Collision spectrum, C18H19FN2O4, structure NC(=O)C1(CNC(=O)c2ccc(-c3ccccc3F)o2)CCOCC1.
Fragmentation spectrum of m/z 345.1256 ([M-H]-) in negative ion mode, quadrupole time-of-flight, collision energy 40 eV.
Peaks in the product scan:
110.061 : 39%, 126.056 : 18%, 128.071 : 100%, 161.040 : 14%, 161.044 : 6%, 183.075 : 3%, 183.079 : 21%, 327.118 : 3%
Ion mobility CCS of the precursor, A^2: 184.7
